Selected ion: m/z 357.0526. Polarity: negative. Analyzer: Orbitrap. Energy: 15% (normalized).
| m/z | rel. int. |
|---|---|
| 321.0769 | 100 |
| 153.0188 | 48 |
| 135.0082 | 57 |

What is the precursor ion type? [M+Cl]-. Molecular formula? C19H14O5. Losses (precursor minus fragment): ClH (hydrogen chloride) to 321.0769. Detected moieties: ester, ketone, phenol, benzene ring. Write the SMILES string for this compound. O=C(COC(=O)c1ccc(O)cc1O)c1ccc2ccccc2c1. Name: 2-(2-naphthyl)-2-oxoethyl 2,4-dihydroxybenzoate.
